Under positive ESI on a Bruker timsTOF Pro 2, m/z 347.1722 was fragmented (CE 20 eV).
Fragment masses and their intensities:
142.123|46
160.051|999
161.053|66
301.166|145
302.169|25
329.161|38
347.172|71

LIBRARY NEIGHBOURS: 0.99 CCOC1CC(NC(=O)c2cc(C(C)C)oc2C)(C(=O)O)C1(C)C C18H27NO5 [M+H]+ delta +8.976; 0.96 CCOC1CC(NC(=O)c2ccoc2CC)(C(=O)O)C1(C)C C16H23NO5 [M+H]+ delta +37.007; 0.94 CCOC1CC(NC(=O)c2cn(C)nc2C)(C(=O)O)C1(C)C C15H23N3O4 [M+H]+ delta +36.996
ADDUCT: [M+H]+
NEUTRAL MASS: 346.1641
FORMULA: C17H22N4O4
FRAGMENTS: 329.161 C17H21N4O3+; 301.166 C16H21N4O2+; 160.051 C8H6N3O+; 142.123 C8H16NO+
SMILES: CC1(C)C(OCC)CC1(NC(=O)c1cnn2ccc(C)nc12)C(=O)O
